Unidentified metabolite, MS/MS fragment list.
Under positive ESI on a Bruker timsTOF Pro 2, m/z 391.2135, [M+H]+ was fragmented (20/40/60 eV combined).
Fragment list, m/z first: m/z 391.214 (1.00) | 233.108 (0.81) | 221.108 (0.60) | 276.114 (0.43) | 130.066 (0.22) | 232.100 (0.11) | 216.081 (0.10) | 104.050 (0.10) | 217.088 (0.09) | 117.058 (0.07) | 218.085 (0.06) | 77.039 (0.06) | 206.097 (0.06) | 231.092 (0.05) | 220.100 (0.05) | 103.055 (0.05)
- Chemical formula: C23H26N4O2
- Write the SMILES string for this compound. O=C(NCc1cn(-c2ccccc2)nc1-c1ccccc1)NC1CCC(O)CC1
- Identified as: 3-[(1,3-diphenyl-1H-pyrazol-4-yl)methyl]-1-(4-hydroxycyclohexyl)urea
